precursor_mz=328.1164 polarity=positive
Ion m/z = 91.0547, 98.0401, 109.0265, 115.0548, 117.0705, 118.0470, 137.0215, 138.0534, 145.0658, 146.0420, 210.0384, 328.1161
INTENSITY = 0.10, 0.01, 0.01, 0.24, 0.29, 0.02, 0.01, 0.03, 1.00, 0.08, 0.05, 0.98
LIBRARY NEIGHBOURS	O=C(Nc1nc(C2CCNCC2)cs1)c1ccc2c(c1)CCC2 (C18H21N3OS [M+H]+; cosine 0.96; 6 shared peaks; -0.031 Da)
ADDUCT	[M+H]+
CANDIDATE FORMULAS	C8H19Cl2N9O (+0.5 ppm), C16H16F3NO3 (+2.7 ppm), C11H17N7O3S (-6.8 ppm), C19H21NS2 (-7.4 ppm), C19H13N5O (-8.8 ppm); 53 CHNOPSFCl formulas within 10 ppm
FORMULA	C16H16F3NO3
SMILES	O=C(c1ccc2c(c1)CCC2)N1CCC(C(=O)O)(C(F)(F)F)C1
INSTRUMENT	Bruker timsTOF Pro 2
COLLISION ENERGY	stepped 20/40/60 eV
CCS	171.6
